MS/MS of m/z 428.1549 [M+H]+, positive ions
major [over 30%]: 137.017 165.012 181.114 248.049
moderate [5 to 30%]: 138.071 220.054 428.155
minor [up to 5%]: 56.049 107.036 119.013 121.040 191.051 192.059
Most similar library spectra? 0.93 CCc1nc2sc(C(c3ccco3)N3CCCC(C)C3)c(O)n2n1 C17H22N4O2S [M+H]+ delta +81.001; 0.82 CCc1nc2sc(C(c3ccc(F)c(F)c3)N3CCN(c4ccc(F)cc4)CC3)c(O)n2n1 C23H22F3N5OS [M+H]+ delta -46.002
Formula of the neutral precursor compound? C21H22FN5O2S
Functional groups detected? tertiary amine, aniline nitrogen, benzene ring, piperazine, furan, thiazole, aryl fluoride
Suggested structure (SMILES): CCc1nc2sc(C(c3ccco3)N3CCN(c4ccccc4F)CC3)c(O)n2n1
Instrument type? Orbitrap ID-X
CE: stepped or merged NCE 20/30/60
